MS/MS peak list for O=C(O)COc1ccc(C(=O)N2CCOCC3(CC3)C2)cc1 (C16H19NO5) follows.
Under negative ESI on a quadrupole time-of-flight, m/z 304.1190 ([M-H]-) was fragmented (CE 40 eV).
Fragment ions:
92.0266/7 93.0345/10 120.0221/5 246.1135/100
